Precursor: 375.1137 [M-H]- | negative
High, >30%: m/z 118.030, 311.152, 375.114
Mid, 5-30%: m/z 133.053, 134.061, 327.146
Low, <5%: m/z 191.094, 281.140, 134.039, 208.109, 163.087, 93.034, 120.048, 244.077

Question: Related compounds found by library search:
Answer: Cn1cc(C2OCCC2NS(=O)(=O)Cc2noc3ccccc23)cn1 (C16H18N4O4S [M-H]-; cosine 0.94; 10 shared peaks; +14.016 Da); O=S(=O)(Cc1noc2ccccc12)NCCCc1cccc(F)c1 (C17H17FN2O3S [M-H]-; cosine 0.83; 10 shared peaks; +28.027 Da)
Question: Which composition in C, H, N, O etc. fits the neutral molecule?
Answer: C17H20N4O4S
Question: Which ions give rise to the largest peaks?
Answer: 134.061 C8H8NO-, 118.030 C7H4NO-
Question: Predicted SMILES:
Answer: CCn1cc(C2OCCC2NS(=O)(=O)Cc2noc3ccccc23)cn1
Question: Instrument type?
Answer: Bruker timsTOF Pro 2
Question: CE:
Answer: 20 eV
Question: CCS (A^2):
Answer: 185.6
